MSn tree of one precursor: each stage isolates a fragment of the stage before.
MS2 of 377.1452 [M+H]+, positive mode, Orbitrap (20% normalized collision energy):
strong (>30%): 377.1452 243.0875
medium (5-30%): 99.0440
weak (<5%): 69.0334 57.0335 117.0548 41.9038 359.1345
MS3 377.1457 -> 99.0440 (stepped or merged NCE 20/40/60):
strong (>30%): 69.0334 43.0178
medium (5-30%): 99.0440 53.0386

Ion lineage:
C17H21N4O6+ -(C12H14N4O4)-> C5H7O2+
{"formula": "C17H20N4O6", "class": "Organoheterocyclic compounds > Pteridines and derivatives > Alloxazines and isoalloxazines", "smiles": "n1(CC(O)C(O)C(O)CO)c2nc(=O)[nH]c(=O)c-2nc2cc(C)c(C)cc21", "name": "riboflavin", "reported_from": "Eremothecium gossypii, Homo sapiens, Formica polyctena, Escherichia coli, among others"}
